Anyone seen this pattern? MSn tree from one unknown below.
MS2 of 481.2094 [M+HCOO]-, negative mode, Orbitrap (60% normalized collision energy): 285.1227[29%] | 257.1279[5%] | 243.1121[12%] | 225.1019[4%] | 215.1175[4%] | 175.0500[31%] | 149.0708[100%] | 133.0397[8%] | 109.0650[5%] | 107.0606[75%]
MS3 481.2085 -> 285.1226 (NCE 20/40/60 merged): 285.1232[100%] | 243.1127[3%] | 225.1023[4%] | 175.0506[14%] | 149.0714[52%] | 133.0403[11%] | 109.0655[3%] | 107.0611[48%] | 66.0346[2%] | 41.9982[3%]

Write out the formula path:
C25H29N4O6- -(C9H12N2O3)-> C16H17N2O3-
Determine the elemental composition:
C24H28N4O4
Deduced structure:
CC(=O)Nc1cccc(NC(=O)C2CCC(C(=O)Nc3cccc(NC(C)=O)c3)CC2)c1
